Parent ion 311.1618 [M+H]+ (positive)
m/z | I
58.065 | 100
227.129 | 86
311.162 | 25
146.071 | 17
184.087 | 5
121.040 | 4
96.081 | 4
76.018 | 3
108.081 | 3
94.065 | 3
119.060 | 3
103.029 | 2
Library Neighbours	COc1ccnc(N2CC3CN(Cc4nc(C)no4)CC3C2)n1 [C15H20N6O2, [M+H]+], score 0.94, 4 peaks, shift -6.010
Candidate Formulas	C16H18N6O (+1.0 ppm), C13H27FN2OS2 (-1.2 ppm), C8H19F5N6O (+1.5 ppm), C16H26N2S2 (+2.5 ppm); 17 CHNOPSFCl formulas within 5 ppm
Formula	C16H18N6O
Fragments	227.129 C13H15N4+; 146.071 C8H8N3+; 58.065 C3H8N+
Smiles	Cc1nnc(CN2CC3CN(c4ccc(C#N)cn4)CC3C2)o1
Instrument	Orbitrap ID-X, MSn scans merged into one pseudo-MS2
Collision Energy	stepped or merged NCE 20/30/40/60
